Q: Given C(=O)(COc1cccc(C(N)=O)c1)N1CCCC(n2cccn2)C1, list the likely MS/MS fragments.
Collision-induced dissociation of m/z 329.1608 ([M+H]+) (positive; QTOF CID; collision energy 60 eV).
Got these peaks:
Ion m/z,Abundance
67.0550,15
75.0248,16
77.0395,99
79.0544,43
80.0504,29
81.0450,47
82.0674,46
84.0815,39
91.0551,28
94.0654,31
96.0812,100
103.0191,21
105.0340,60
116.0626,16
122.0600,21
161.0253,23
Collision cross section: 168.9
